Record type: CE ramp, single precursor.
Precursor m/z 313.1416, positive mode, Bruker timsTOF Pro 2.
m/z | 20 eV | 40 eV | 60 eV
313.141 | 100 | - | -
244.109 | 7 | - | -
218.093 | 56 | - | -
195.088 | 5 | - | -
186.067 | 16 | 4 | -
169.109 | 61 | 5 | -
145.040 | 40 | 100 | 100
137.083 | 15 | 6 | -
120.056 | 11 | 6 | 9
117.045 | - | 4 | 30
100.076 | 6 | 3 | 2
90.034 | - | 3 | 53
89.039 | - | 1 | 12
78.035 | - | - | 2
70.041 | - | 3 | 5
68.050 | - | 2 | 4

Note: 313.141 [C15H17N6O2+] is the top peak at low CE, replaced by 145.040 [C8H5N2O+] once the energy is high.
Question: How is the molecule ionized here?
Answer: [M+H]+
Question: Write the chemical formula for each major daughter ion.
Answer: 218.093 C11H12N3O2+, 186.067 C10H8N3O+, 169.109 C7H13N4O+, 145.040 C8H5N2O+, 137.083 C6H9N4+, 120.056 C6H6N3+, 117.045 C7H5N2+, 90.034 C6H4N+
Question: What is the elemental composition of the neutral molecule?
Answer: C15H16N6O2
Question: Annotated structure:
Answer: COC1CC(c2ncn[nH]2)N(C(=O)c2n[nH]c3ccccc23)C1
